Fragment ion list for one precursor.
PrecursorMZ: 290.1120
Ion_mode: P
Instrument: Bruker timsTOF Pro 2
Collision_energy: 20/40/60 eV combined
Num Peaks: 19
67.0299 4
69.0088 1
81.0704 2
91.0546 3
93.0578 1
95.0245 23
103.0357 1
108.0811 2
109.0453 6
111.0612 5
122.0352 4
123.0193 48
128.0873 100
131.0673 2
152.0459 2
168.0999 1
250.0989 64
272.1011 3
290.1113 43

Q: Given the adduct [M+H]+, what is the neutral mass? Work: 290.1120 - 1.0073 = 289.1047 Da.
Taking C12H14F3N3O2 from the 29 candidates at 10 ppm (+3.2 ppm error, RDBE 6).
Main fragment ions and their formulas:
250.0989 C12H13FN3O2+, loss of F2H2
128.0873 C7H11FN+, loss of C5H4F2N2O2
123.0193 C5H3N2O2+, loss of C7H12F3N
122.0352 C5H4N3O+, loss of C7H11F3O
95.0245 C4H3N2O+, loss of C8H12F3NO
Which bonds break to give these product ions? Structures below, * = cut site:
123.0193 *C(=O)c1ccc(=O)[nH]n1
95.0245 *c1ccc(=O)[nH]n1
These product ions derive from CC1(C)C(C(F)(F)F)CCN1C(=O)c1ccc(=O)[nH]n1, molecular formula C12H14F3N3O2.
